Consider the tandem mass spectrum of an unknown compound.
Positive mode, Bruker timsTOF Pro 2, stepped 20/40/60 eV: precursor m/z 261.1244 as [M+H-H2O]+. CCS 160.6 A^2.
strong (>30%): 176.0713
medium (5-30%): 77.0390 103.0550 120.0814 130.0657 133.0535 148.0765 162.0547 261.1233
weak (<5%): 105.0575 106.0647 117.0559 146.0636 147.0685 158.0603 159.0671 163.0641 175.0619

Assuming [M+H-H2O]+, subtracting the adduct gives 261.1244 + 17.0033 = 278.1277 Da for the neutral.
Against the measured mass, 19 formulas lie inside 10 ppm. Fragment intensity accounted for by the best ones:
C14H18N2O4 +3.7 ppm, 99%
C9H19ClN6O2 +6.8 ppm, 77%
C8H19N6O3P +7.4 ppm, 97%
C9H18F4N2O3 +8.4 ppm, 66%
Highest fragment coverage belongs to C14H18N2O4, which deviates by +3.7 ppm and has RDBE 7.
Product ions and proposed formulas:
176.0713 C10H10NO2+, loss of C4H7NO
163.0641 C9H9NO2+, loss of C5H8NO
162.0547 C9H8NO2+, loss of C5H9NO
148.0765 C9H10NO+, loss of C5H7NO2
133.0535 C8H7NO+, loss of C6H10NO2
130.0657 C9H8N+, loss of C5H9NO3
120.0814 C8H10N+, loss of C6H7NO3
The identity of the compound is O=C(CN(Cc1cc(=O)c(O)co1)C1CC1)NC1CC1, formula C14H18N2O4.
